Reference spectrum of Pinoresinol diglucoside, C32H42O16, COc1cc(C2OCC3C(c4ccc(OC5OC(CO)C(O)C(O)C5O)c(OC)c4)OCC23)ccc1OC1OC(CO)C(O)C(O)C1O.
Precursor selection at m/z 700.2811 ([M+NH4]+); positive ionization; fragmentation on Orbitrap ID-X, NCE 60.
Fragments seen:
69.0332 (12) (C4H5O+); 85.0282 (48) (C4H5O2+); 97.0282 (15) (C5H5O2+); 115.0542 (12) (C9H7+); 122.0360 (7) (C7H6O2+); 129.0697 (11) (C10H9+); 137.0597 (95) (C8H9O2+); 143.0491 (17) (C10H7O+); 157.0649 (6) (C11H9O+); 160.0519 (28) (C10H8O2+); 175.0755 (100) (C11H11O2+); 187.0754 (45) (C12H11O2+)
